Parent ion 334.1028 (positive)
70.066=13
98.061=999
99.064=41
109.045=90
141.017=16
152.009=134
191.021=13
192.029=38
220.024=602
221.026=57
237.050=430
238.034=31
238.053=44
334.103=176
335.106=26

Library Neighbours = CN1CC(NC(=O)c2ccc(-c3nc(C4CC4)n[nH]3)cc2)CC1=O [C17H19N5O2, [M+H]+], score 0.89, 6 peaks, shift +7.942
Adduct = [M+H]+
Formula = C16H16FN3O2S
Smiles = CN1CC(NC(=O)c2csc(Cc3ccccc3F)n2)CC1=O
Instrument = Bruker timsTOF Pro 2
Collision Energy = stepped 20/40/60 eV
Ccs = 181.9
